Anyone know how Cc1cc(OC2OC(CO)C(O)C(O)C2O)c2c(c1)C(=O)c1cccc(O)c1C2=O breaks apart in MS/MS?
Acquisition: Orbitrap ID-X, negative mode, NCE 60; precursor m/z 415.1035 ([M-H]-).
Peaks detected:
peak 253.049 / 100 = C15H9O4-
peak 225.055 / 32 = C14H9O3-
peak 239.070 / 5 = C15H11O3-
peak 221.060 / 3 = C15H9O2-
peak 277.049 / 3 = C17H9O4-
peak 249.055 / 3 = C16H9O3-
